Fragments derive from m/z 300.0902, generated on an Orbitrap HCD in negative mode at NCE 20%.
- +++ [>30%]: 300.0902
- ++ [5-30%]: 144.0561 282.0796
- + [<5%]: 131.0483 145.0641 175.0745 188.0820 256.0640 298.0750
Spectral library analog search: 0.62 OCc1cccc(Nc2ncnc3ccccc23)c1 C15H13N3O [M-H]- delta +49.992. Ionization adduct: [M-H]-. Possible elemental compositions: C15H16N3O2P (-1.8 ppm), C16H16ClN3O (-2.4 ppm), C17H11N5O (+3.7 ppm); 17 CHNOPSFCl formulas within 5 ppm. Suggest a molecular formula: C16H16ClN3O. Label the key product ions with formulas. 282.0796 C16H13ClN3-; 144.0561 C8H6N3-. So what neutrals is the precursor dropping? H2O (water) to 282.0796. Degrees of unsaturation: 10. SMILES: OCCNc1nc2ccccc2n1Cc1cccc(Cl)c1.
